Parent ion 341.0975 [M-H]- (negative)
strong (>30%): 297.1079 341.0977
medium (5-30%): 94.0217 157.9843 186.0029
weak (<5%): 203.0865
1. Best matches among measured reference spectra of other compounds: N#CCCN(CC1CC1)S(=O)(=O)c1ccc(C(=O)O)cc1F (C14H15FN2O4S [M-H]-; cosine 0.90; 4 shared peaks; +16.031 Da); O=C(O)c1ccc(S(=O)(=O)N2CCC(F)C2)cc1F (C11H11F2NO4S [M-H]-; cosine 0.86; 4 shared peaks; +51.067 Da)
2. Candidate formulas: C15H19FN2O4S (-0.5 ppm), C13H21F2O6P (+1.2 ppm), C16H12F2N6O (+2.1 ppm), C17H17F3O4 (-9.1 ppm), C13H23ClO8 (-9.8 ppm); 91 CHNOPSFCl formulas within 10 ppm
3. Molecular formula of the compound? C15H19FN2O4S
4. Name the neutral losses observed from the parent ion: CO2 (carbon dioxide) to 297.1079
5. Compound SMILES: CN1CCC2(CC1)CCN2S(=O)(=O)c1ccc(C(=O)O)cc1F
6. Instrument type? Bruker timsTOF Pro 2
7. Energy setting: 20/40/60 eV combined
8. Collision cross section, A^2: 195.3
